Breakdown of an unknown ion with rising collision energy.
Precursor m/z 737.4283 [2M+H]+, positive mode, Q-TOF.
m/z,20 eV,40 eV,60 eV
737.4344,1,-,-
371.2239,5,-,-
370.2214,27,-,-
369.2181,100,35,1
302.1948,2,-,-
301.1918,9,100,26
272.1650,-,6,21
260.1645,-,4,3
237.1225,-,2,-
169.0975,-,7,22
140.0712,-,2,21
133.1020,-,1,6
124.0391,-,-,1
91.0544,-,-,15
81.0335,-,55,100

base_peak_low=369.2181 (C22H29N2O3+); base_peak_high=81.0335 (C5H5O+)
1. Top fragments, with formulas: 369.2181 C22H29N2O3+; 301.1918 C18H25N2O2+; 272.1650 C17H22NO2+; 169.0975 C8H13N2O2+; 140.0712 C7H10NO2+; 91.0544 C7H7+; 81.0335 C5H5O+
2. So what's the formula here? C22H28N2O3
3. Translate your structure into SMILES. CCC(Cc1ccccc1)N(CC)C(=O)C1CC(=O)N(Cc2ccco2)C1
